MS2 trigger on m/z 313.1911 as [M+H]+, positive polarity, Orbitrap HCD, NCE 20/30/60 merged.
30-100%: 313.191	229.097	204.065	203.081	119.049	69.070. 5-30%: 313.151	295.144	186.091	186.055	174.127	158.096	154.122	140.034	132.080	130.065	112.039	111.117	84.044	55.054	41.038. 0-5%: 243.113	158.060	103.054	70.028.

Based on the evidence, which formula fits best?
C19H24N2O2
Q: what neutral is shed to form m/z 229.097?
C6H12
Which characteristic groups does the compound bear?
amide, benzene ring, piperidine
Q: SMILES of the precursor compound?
Cc1ccc(-c2cc(C(=O)N3C(C)CC(C)CC3C)no2)cc1
